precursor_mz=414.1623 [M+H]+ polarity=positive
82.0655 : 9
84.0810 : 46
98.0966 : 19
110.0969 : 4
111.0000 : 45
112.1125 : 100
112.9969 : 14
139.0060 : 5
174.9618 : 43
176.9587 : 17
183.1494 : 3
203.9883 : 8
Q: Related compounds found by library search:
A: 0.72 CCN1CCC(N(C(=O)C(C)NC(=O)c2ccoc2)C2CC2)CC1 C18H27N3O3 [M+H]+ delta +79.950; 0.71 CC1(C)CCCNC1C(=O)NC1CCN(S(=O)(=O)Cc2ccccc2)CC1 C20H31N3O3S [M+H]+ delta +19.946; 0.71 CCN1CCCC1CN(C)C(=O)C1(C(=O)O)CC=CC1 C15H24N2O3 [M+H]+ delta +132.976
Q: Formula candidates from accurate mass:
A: C19H28ClN3O3S (+2.5 ppm), C25H23N3OS (-2.8 ppm), C17H27F3NO5P (-6.9 ppm); 140 CHNOPSFCl formulas within 10 ppm
Q: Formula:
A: C19H28ClN3O3S
Q: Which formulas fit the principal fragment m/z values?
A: 174.9618 C6H4ClO2S+; 112.1125 C7H14N+; 111.0000 C6H4Cl+; 98.0966 C6H12N+; 84.0810 C5H10N+
Q: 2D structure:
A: CCN1CCCC1CNC(=O)C1CCN(S(=O)(=O)c2ccc(Cl)cc2)CC1
Q: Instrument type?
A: Bruker timsTOF Pro 2
Q: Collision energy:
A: 60 eV
Q: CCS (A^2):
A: 191.6
